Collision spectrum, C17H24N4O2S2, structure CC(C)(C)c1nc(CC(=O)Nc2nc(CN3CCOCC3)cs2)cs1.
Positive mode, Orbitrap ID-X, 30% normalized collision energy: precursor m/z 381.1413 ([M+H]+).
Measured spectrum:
- abundant (30-100%): 154.0683 [C8H12NS+] / 294.0730 [C13H16N3OS2+]
- less abundant (5-30%): 113.0166 [C4H5N2S+] / 182.0635 [C9H12NOS+] / 200.0713 / 200.0851 [C8H14N3OS+] / 381.1409 [C17H25N4O2S2+]
- low abundance (0-5%): 302.1076
